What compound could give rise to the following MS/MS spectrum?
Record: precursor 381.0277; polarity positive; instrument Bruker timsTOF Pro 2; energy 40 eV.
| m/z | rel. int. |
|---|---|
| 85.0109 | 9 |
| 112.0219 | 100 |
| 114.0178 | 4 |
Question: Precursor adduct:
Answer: [M+H]+
Question: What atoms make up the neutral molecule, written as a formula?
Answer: C16H17BrN2O2S
Question: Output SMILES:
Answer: Cc1ncsc1CN1CC(C(=O)O)C(c2ccc(Br)cc2)C1
